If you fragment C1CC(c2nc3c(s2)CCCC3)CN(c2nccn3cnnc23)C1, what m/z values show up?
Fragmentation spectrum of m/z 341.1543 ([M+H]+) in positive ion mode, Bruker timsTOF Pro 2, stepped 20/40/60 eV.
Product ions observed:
341.1551 64 C17H21N6S+
206.1001 100 C12H16NS+
202.1067 11
192.0832 12 C11H14NS+
191.0767 17 C11H13NS+
190.0710 22
150.0375 6 C8H8NS+
148.0626 5 C6H6N5+
144.0843 8
140.0544 5 C7H10NS+
121.0514 7 C5H5N4+
Ion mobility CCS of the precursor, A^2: 175.4
